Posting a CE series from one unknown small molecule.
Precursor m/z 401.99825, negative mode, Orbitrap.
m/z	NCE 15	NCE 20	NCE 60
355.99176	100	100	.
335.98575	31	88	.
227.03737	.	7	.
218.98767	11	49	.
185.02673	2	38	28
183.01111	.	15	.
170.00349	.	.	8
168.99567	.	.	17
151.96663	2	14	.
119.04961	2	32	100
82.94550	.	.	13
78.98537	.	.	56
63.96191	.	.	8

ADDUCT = [M+HCOO]-
FRAGMENTS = 355.99176 C12H13Cl2FNO4S-; 168.99567 C7H5O3S-; 82.94550 CHCl2-; 78.98537 CH3O2S-
FORMULA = C12H14Cl2FNO4S
CLASS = Benzenoids > Benzene and substituted derivatives > Benzenesulfonyl compounds
SMILES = CS(=O)(=O)c1ccc(C(O)C(CF)NC(=O)C(Cl)Cl)cc1
NAME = Florfenicol
